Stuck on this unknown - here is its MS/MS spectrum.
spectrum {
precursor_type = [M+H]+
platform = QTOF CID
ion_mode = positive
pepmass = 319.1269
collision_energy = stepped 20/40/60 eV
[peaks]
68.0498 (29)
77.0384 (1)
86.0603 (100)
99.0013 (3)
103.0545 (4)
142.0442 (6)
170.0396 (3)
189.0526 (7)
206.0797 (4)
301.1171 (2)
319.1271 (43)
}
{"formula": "C14H17F3N2O3", "smiles": "O=C(NCCc1ccc(OC(F)(F)F)cc1)C1CC(O)CN1"}
